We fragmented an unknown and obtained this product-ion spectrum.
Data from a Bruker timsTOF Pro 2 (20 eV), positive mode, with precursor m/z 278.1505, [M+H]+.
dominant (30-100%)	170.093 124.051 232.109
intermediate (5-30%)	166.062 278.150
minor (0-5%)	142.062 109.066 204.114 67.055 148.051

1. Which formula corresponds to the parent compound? C14H19N3O3
2. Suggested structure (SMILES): CCOC(=O)c1cn(C)nc1NC(=O)CC1C=CCC1
3. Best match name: ethyl 3-[2-(cyclopent-2-en-1-yl)acetamido]-1-methyl-1H-pyrazole-4-carboxylate
